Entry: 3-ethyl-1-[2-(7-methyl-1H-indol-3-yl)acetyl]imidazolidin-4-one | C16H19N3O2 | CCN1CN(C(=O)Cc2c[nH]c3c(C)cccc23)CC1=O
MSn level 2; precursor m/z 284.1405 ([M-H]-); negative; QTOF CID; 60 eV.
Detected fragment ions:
130.0667=100|142.0655=26|144.0796=7|156.0787=13|156.0839=8|171.0674=9
